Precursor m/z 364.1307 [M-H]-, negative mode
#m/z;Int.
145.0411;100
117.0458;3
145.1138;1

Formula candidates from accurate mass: C20H19N3O4 (+1.2 ppm), C12H20FN5O7 (+9.0 ppm), C12H26F2NO7P (-9.6 ppm); 89 CHNOPSFCl formulas within 10 ppm
Formula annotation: C20H19N3O4
Which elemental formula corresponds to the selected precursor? C20H18N3O4-
Annotation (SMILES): O=C(CCn1ncc(=O)c2ccccc21)Nc1ccc2c(c1)OCCCO2
Instrument: Bruker timsTOF Pro 2
Collision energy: 60 eV
CCS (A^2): 193.1
